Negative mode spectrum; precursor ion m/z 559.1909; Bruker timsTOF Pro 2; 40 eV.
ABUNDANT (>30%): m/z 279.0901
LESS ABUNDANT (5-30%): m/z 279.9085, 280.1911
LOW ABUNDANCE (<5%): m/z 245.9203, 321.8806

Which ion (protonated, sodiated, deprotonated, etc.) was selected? [2M-H]-. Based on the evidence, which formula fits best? C12H16N4O2S.
